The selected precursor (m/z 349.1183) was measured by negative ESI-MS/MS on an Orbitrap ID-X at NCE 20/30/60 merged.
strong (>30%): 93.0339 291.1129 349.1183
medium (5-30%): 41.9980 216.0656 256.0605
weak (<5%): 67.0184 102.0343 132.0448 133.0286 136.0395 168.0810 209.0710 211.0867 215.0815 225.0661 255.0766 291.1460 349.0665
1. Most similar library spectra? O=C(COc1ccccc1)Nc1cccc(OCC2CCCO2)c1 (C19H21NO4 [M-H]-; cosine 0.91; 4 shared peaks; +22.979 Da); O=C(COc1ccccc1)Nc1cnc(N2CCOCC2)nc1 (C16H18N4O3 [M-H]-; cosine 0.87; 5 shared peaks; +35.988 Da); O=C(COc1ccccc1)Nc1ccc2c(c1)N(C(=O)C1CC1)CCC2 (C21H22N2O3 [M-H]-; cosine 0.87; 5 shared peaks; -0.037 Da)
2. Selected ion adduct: [M-H]-
3. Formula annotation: C20H18N2O4
4. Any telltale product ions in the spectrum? 41.9980 = cyanate
5. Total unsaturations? 13
6. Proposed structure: O=C(COc1ccccc1)Nc1cccc(C(=O)NCc2ccco2)c1
7. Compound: N-(2-furylmethyl)-3-[(phenoxyacetyl)amino]benzamide
